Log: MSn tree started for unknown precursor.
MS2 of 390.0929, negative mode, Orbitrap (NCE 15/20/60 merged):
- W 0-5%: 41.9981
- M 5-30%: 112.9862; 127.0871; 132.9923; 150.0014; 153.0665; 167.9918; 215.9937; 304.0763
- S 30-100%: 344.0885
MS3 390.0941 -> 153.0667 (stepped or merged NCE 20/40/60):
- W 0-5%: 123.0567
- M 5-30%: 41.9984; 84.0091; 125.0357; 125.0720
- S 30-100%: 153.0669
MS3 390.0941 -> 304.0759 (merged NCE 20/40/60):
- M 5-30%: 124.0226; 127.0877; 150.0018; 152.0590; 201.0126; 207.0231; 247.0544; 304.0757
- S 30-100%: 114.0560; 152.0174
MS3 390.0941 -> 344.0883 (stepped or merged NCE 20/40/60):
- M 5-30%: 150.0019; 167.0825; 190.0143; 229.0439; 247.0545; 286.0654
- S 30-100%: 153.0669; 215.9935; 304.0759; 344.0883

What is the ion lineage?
C15H18F2N3O5S- -(C8H9F2NO3S)-> C7H9N2O2-
C15H18F2N3O5S- -(CH4F2O2)-> C14H14N3O3S-
C15H18F2N3O5S- -(CH2O2)-> C14H16F2N3O3S-
Question: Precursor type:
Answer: [M+HCOO]-
Question: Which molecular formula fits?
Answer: C14H17F2N3O3S
Question: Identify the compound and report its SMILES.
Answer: CNC(=O)C1CCCN1C(=O)CNC(=O)c1ccsc1C(F)F
